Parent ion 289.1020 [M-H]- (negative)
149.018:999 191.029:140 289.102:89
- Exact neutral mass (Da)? 290.1089
- Elemental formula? C15H18N2O2S
- What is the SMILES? O=C(CC1(O)CCCCC1)Nc1ccc2sncc2c1
- Which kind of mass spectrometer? Bruker timsTOF Pro 2
- Which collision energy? 20 eV
- CCS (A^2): 191.8
